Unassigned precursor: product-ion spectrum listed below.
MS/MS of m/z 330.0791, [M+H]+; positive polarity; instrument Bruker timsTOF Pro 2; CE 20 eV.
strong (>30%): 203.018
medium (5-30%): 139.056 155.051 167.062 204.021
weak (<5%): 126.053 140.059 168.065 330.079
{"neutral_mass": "329.0709", "precursor_ion": "C12H16F4NO3S+", "fragments": "203.018 C8H8FO3S+", "formula": "C12H15F4NO3S", "rdbe": "4", "groups": "methoxy, sulfonamide, benzene ring, trifluoromethyl, aryl fluoride", "smiles": "COc1ccc(S(=O)(=O)N(C)CCC(F)(F)F)c(C)c1F"}
